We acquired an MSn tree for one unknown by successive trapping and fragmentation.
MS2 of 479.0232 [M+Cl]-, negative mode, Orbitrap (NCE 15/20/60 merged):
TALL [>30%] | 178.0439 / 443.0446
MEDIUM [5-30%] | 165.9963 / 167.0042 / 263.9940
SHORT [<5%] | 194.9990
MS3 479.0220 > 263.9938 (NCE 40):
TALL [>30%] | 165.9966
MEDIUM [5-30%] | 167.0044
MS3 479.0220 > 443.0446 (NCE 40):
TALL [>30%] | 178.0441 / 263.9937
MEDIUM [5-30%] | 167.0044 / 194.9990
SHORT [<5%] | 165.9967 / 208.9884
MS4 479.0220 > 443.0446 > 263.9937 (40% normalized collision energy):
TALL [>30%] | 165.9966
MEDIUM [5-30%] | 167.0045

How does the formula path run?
C17H15ClF3N4O3S2- -(ClH)-> C17H14F3N4O3S2-
Formula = C17H15F3N4O3S2
Smiles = Cc1nnc2sc(C(=O)NCc3ccc(S(=O)(=O)C(F)(F)F)cc3)c(N)c2c1C
